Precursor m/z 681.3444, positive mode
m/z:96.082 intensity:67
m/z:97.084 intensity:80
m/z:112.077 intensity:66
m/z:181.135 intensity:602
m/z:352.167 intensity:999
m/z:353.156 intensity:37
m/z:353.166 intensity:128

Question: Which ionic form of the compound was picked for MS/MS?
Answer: [2M+Na]+
Question: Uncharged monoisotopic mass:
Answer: 329.1773
Question: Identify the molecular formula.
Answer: C15H27N3O3S
Question: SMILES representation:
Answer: O=C(CN1CCCC(S(=O)(=O)NC2CCCC2)C1)NC1CC1
Question: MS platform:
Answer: Bruker timsTOF Pro 2
Question: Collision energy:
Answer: 60 eV
Question: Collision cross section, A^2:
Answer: 251.7
